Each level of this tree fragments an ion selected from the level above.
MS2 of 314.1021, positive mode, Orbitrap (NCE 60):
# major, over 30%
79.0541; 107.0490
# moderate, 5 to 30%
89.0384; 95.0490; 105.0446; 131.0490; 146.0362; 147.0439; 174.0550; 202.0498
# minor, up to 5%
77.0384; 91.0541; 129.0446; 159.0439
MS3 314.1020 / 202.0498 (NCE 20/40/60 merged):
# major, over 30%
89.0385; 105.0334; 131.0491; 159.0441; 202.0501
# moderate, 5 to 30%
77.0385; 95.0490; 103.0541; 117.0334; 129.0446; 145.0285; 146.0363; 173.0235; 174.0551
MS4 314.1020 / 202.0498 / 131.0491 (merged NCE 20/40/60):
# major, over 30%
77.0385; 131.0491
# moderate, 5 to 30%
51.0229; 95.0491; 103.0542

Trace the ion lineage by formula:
C17H16NO5+, minus C6H8O2 gives C11H8NO3+, minus C2HNO2 gives C9H7O+
Adduct: [M+H]+
Formula: C17H15NO5
Smiles: O=C(NCCC(O)c1ccco1)c1cc(=O)c2ccccc2o1
